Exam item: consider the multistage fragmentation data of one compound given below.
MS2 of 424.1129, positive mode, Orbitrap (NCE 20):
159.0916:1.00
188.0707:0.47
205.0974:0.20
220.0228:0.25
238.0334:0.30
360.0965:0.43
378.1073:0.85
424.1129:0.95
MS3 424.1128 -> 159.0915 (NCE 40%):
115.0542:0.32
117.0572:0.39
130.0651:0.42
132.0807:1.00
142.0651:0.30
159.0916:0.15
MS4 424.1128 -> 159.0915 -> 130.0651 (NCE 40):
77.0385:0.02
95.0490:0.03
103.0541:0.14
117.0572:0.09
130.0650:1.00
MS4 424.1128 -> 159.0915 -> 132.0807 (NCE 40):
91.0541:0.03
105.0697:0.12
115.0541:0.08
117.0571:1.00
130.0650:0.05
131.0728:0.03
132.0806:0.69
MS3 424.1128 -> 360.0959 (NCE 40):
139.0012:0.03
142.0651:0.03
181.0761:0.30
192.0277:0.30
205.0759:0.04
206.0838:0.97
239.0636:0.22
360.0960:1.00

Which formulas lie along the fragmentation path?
C22H19FN3O3S+ -(C12H8FNO3S)-> C10H11N2+ -(CH3N)-> C9H8N+
C22H19FN3O3S+ -(C12H8FNO3S)-> C10H11N2+ -(CHN)-> C9H10N+
C22H19FN3O3S+ -(CH4O3)-> C21H15FN3S+
ADDUCT	[M+H]+
FORMULA	C22H18FN3O3S
SMILES	O=C(Cc1csc(-c2ccc(F)cc2)n1)NC(Cc1c[nH]c2ccccc12)C(=O)O
